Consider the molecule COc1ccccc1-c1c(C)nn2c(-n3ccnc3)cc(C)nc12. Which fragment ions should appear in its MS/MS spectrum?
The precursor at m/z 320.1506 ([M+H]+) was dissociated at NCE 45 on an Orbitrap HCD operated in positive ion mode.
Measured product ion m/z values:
DOMINANT [30-100%]: 320.151 [C18H18N5O+] / 305.127 [C17H15N5O+] / 237.090 [C14H11N3O+] / 119.049 / 91.054 [C7H7+]
INTERMEDIATE [5-30%]: 196.063 / 186.091 / 171.055
